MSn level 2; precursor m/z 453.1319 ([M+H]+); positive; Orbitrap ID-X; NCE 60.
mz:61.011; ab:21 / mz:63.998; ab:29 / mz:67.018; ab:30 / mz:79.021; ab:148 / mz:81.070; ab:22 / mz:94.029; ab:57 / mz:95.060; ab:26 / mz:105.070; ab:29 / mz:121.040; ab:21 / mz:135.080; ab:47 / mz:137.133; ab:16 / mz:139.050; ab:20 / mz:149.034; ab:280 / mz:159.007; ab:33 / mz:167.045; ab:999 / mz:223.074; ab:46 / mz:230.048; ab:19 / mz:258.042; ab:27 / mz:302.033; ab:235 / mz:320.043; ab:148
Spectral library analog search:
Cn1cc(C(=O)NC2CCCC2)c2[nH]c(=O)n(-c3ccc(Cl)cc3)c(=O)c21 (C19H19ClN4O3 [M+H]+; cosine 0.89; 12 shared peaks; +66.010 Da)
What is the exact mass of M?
452.1251
Q: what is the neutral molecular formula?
C23H21ClN4O4
What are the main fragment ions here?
302.033 C14H9ClN3O3+, 149.034 C7H5N2O2+, 135.080 C9H11O+
RDBE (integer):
15
Which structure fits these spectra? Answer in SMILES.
COc1ccccc1CCNC(=O)c1cn(C)c2c(=O)n(-c3ccc(Cl)cc3)c(=O)[nH]c12
